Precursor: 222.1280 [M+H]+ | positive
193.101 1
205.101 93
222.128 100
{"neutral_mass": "221.1204", "candidate_formulas": "C16H15N (+1.2 ppm), C13H16FNO (-3.9 ppm), C8H19N3O2S (+4.2 ppm); 4 CHNOPSFCl formulas within 5 ppm", "formula": "C16H15N", "neutral_losses": "H3N (ammonia) to 205.101", "smiles": "CC12NC(Cc3ccccc31)c1ccccc12", "instrument": "Orbitrap ID-X", "collision_energy": "NCE 20"}
